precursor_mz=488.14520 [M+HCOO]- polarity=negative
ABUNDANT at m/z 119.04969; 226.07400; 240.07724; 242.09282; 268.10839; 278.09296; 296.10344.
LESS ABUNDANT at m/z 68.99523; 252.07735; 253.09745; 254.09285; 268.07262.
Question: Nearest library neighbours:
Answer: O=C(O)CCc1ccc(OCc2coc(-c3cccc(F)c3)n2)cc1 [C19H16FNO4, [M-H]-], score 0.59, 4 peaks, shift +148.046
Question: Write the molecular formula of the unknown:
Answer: C25H21N3O5
Question: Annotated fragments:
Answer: 296.10344 C16H14N3O3-, 278.09296 C16H12N3O2-, 268.10839 C15H14N3O2-, 268.07262 C14H10N3O3-, 253.09745 C15H13N2O2-, 242.09282 C13H12N3O2-, 240.07724 C13H10N3O2-, 119.04969 C8H7O-
Question: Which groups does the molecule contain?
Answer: amide; lactam; benzene ring
Question: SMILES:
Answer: CC1Oc2ccc(NC(=O)c3cccc(NC(=O)C4Cc5ccccc5O4)c3)cc2NC1=O
Question: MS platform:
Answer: Orbitrap ID-X
Question: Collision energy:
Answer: NCE 60
